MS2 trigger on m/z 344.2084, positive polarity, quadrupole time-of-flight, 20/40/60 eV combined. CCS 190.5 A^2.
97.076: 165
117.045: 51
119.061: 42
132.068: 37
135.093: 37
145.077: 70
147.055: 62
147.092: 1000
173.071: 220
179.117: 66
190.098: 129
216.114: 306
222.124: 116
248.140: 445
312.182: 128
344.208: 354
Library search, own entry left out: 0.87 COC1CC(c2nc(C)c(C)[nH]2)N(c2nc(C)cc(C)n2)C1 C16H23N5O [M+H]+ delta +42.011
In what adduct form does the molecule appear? [M+H]+
Proposed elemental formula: C18H25N5O2
Precursor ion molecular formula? C18H26N5O2+
Interpreted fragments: 248.140 C13H18N3O2+; 216.114 C12H14N3O+; 147.092 C9H11N2+
What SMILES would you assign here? COC1CC(c2nc(C)c(C)[nH]2)N(c2ccc(C(=O)N(C)C)cn2)C1
Q: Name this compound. 6-[(2S,4R)-2-(4,5-dimethyl-1H-imidazol-2-yl)-4-methoxypyrrolidin-1-yl]-N,N-dimethylpyridine-3-carboxamide
